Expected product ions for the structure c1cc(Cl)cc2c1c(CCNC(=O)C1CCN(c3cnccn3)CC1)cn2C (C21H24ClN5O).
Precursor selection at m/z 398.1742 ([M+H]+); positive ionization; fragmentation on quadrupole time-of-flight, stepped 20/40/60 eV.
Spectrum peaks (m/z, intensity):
Strong, >30%: 108.0564 [C5H6N3+], 190.0983 [C10H12N3O+], 192.0582 [C11H11ClN+], 398.1746 [C21H25ClN5O+]
Medium, 5-30%: 134.0720 [C7H8N3+], 157.0895 [C11H11N+], 162.1032 [C9H12N3+], 172.0877 [C10H10N3+]
Weak, <5%: 156.0819 [C11H10N+], 177.0348
